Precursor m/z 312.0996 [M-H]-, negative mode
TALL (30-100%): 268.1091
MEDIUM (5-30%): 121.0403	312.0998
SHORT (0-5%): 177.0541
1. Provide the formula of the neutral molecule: C16H15N3O4
2. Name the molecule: 4-[(1-carbamoyl-2-phenylethyl)carbamoyl]pyridine-2-carboxylic acid
3. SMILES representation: NC(=O)C(Cc1ccccc1)NC(=O)c1ccnc(C(=O)O)c1
4. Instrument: Bruker timsTOF Pro 2
5. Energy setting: 20 eV
6. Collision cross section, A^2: 173.2
